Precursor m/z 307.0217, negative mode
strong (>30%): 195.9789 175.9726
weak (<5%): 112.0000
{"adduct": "[M-H]-", "candidate_formulas": "C10H8ClF3N4O2 (+0.6 ppm), C15H11Cl2FN2 (+2.1 ppm), C10H13O9P (-2.4 ppm), C9H9F5O6 (-9.6 ppm), C8H16Cl2FN2O3P (+9.8 ppm); 88 CHNOPSFCl formulas within 10 ppm", "formula": "C10H8ClF3N4O2", "precursor_ion": "C10H7ClF3N4O2-", "fragments": "195.9789 C6H2ClF3NO-; 175.9726 C6HClF2NO-", "smiles": "Cn1nc(Cn2cc(C(F)(F)F)cc(Cl)c2=O)[nH]c1=O", "instrument": "Bruker timsTOF Pro 2", "collision_energy": "60 eV", "ccs": "161.5"}
